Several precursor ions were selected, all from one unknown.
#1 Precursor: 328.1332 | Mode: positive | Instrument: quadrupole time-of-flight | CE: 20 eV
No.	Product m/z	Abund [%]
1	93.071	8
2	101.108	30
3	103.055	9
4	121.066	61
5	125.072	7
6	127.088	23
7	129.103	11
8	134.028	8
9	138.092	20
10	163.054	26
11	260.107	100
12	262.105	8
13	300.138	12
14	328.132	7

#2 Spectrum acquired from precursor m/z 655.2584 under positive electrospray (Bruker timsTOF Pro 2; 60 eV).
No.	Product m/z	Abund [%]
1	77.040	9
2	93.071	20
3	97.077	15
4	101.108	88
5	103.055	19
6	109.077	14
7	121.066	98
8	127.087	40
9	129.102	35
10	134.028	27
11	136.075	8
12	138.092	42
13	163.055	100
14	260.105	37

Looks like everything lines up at 327.1259 from 328.1332 as [M+H]+, 327.1256 from 655.2584 as [2M+H]+ neutral.
FORMULA	C14H21N3O4S
FRAGMENTS	from the [2M+H]+ precursor, 138.092 C8H12NO+; 129.102 C6H13N2O+; 127.087 C6H11N2O+; 121.066 C8H9O+; 101.108 C5H13N2+
SMILES	CCC1C(=O)NCCN1S(=O)(=O)N1CCCC1c1ccco1
